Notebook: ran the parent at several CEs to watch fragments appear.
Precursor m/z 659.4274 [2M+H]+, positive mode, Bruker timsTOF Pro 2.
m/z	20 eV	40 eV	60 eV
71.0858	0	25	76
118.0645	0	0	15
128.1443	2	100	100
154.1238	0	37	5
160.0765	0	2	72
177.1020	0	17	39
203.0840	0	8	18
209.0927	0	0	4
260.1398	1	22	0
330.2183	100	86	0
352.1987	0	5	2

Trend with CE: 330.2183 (C19H28N3O2+) dominant early, 128.1443 (C8H18N+) dominant late.
1. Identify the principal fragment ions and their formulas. 330.2183 C19H28N3O2+; 260.1398 C14H18N3O2+; 177.1020 C10H13N2O+; 160.0765 C10H10NO+; 154.1238 C9H16NO+; 128.1443 C8H18N+; 118.0645 C8H8N+; 71.0858 C5H11+
2. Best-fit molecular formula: C19H27N3O2
3. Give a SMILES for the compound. C(=O)(NCC1CC(=O)Nc2ccccc21)N(C1CC1)C(C)C(C)C
